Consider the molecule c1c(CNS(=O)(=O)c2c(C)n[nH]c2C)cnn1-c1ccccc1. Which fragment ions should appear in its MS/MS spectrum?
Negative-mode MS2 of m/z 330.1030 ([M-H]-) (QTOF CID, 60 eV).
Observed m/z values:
mz,intensity
63.962,21
64.971,21
77.966,54
94.054,184
95.062,999
110.050,26
Ion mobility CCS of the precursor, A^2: 171.6
